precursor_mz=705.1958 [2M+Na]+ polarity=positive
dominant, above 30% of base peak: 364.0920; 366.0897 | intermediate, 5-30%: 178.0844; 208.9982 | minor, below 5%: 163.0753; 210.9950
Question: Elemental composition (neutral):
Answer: C16H20ClNO5
Question: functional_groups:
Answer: carboxylic acid, amide, benzene ring, aryl chloride
Question: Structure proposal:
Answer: O=C(O)CCN(C(=O)COc1ccccc1Cl)C1CCOCC1
Question: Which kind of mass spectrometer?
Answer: Bruker timsTOF Pro 2
Question: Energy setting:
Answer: stepped 20/40/60 eV
Question: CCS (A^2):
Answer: 255.6
